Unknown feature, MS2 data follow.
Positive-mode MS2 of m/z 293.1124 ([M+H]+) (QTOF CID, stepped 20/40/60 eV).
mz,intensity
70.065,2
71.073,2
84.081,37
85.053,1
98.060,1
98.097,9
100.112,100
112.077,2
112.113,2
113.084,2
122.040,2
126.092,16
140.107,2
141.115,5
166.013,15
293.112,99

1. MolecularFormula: C15H17FN2OS
2. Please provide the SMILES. CC1CCN(C(=O)CSc2ccc(C#N)cc2F)CC1
